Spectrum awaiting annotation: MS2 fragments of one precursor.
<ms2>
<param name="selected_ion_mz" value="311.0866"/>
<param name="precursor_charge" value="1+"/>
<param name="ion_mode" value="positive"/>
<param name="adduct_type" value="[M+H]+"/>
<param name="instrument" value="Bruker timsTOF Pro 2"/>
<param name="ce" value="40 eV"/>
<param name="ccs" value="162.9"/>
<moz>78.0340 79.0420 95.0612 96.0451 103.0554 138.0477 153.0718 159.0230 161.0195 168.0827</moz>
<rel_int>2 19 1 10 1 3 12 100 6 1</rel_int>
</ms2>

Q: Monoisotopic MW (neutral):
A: 310.0787
Q: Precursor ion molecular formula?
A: C14H16FN2O3S+
Q: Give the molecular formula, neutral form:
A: C14H15FN2O3S
Q: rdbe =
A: 8
Q: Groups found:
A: methoxy, sulfonamide, benzene ring, pyridine, aryl fluoride
Q: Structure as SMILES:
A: COc1ccc(C(C)NS(=O)(=O)c2cccnc2)cc1F
Q: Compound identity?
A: N-[1-(3-fluoro-4-methoxyphenyl)ethyl]pyridine-3-sulfonamide
